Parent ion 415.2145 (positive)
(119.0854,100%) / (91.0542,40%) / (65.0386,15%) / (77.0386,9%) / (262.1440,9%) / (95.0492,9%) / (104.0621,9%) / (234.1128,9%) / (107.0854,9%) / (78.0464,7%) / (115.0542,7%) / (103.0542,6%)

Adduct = [M]+
Candidate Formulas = C27H29NO3 (+0.7 ppm), C17H27F2N7O3 (+1.7 ppm), C15H29F4N7S (+2.2 ppm), C13H34N7O4PS (+4.8 ppm); 43 CHNOPSFCl formulas within 5 ppm
Formula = C27H29NO3
Smiles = CCOC(=O)C1=C(C)NC2=C(C(=O)CC(C)(C)C2)C1c1ccc(-c2ccccc2)cc1
Name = ITD-1
Instrument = Orbitrap ID-X, MSn scans merged into one pseudo-MS2
Collision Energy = merged NCE 20/30/40/60
